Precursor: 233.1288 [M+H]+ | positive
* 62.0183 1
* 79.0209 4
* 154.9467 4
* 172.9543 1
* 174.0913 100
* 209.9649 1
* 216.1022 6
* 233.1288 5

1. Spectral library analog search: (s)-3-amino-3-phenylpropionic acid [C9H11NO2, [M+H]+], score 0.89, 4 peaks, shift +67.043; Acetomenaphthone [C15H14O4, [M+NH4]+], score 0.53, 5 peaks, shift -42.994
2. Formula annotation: C13H16N2O2
3. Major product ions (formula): 216.1022 C13H14NO2+; 174.0913 C11H12NO+
4. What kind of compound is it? Indoles
5. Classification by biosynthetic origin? Alkaloids; Tryptophan alkaloids
6. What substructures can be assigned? amide, methoxy, benzene ring, indole
7. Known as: Melatonin
8. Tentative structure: COc1ccc2[nH]cc(CCNC(C)=O)c2c1
9. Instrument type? Orbitrap ID-X
10. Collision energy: 15% (normalized)
